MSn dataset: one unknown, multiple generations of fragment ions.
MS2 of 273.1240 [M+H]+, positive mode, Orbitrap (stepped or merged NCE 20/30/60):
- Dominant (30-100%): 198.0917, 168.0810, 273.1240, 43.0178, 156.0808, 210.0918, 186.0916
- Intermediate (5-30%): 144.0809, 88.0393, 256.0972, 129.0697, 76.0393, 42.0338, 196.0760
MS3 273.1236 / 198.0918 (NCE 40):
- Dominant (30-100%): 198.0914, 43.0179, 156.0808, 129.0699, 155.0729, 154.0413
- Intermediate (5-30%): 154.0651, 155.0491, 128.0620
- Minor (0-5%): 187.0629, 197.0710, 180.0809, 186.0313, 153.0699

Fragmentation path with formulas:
C15H17N2O3+, minus C2H5NO2 gives C13H12NO+
- Composition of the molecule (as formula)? C15H16N2O3
- Inferred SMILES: CC(=O)c1ccc2cc(NCC(N)C(=O)O)ccc2c1
- Name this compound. L-ANAP
